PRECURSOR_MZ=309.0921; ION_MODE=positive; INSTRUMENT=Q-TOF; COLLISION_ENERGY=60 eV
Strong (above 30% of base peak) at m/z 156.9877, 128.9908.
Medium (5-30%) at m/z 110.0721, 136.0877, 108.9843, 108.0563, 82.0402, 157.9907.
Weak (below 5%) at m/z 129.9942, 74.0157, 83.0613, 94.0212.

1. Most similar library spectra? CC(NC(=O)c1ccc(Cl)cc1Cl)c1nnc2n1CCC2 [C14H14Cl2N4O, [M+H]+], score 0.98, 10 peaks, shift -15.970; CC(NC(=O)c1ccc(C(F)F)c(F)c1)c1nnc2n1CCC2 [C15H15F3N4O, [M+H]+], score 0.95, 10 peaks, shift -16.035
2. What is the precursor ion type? [M+H]+
3. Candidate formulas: C14H14ClFN4O (+2.6 ppm), C9H19F2O7P (+3.8 ppm), C11H20N2O4S2 (-5.3 ppm); 62 CHNOPSFCl formulas within 10 ppm
4. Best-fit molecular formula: C14H14ClFN4O
5. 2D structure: C1Cc2nnc(C(C)NC(=O)c3ccc(F)cc3Cl)n2C1
